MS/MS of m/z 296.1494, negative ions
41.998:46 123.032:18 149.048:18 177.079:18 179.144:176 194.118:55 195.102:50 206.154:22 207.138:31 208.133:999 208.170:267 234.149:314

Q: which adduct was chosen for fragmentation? [M-H]-
Formula: C15H23NO5
What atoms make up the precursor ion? C15H22NO5-
Characteristic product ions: 41.998 = cyanate
What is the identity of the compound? 2-(3-hexyl-4-methyl-2,5-dioxopyrrol-1-yl)-3-hydroxybutanoic acid
Inferred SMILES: CCCCCCC1=C(C)C(=O)N(C(C(=O)O)C(C)O)C1=O
Instrument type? Orbitrap ID-X
CE: NCE 30
